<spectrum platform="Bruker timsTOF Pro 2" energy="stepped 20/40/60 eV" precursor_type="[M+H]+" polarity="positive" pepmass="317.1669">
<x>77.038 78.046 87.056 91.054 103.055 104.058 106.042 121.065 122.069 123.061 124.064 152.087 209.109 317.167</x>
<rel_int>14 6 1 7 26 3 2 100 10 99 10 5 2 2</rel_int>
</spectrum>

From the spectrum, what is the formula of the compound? C18H21FN2O2
Substructure-indicative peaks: 121.065 = methoxybenzyl, 91.054 = benzyl/tropylium, 77.038 = phenyl
Compound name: 1-[1-(4-fluorophenyl)ethyl]-3-[(4-methoxyphenyl)methyl]-1-methylurea
Q: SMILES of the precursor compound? COc1ccc(CNC(=O)N(C)C(C)c2ccc(F)cc2)cc1
